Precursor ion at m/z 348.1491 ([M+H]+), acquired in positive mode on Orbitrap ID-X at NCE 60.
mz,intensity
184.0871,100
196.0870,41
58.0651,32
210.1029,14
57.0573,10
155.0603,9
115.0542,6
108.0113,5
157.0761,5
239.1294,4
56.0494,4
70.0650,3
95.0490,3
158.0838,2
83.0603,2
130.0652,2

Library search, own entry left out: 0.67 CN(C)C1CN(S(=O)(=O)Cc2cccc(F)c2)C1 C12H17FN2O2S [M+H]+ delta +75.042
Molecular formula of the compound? C16H21N5O2S
Please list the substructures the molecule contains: sulfonamide; benzene ring
Any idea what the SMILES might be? n1nc(-c2ccccc2)ccc1N1CC(N(C)S(=O)(=O)N(C)C)C1
